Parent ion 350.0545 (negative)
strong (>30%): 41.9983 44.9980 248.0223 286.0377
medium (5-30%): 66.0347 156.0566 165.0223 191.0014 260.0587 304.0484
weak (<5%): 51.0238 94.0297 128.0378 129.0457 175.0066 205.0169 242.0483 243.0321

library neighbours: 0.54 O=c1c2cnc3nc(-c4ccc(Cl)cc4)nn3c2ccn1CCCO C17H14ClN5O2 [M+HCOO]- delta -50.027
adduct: [M+HCOO]-
formula: C14H12ClN3O3
fragments: 304.0484 C14H11ClN3O3-, 286.0377 C14H9ClN3O2-, 260.0587 C13H11ClN3O-, 248.0223 C11H7ClN3O2-, 191.0014 C9H4ClN2O-, 165.0223 C8H6ClN2-, 66.0347 C4H4N-, 41.9983 CNO-
smiles: Cc1c(N2C(=O)C3C(O)CCN3C2=O)ccc(C#N)c1Cl
instrument: Orbitrap ID-X, MSn scans merged into one pseudo-MS2
collision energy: stepped or merged NCE 15/20/40/60
